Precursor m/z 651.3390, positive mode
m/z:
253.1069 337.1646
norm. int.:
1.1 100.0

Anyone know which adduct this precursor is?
[2M+Na]+
Which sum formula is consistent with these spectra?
C17H22N4O2
What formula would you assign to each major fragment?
337.1646 C17H22N4NaO2+
Any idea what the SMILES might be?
CC(C)N(C(=O)c1ncn(-c2ccccc2)n1)C1CCOCC1
MS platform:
Bruker timsTOF Pro 2
CE:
60 eV
CCS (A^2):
267.6
